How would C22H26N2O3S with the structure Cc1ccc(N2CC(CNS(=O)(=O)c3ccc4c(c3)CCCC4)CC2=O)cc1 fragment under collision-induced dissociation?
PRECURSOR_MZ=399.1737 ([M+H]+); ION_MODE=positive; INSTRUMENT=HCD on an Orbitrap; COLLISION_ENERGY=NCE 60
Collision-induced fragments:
    91.0539 100
    159.0915 82
    120.0805 71
    149.0960 42
    121.0883 38
    131.0854 27
    129.0696 24
    116.0618 19
    84.0440 14
    107.0726 7
    174.0914 5
    115.0541 4
    103.0539 3
    144.0804 3
    187.0992 2
    106.0647 2
    158.0965 2
